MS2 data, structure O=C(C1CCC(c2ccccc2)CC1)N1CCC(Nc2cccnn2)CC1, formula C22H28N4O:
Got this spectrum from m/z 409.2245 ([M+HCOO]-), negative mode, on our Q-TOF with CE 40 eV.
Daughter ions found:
idx	Product m/z	I	Annotation
1	94.039	3	C4H4N3-
2	94.045	5
3	95.039	3
4	148.089	7	C8H10N3-
5	175.096	4
6	177.115	100	C9H13N4-
7	202.125	6	C13H16NO-
8	363.219	80	C22H27N4O-
CCS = 214.3
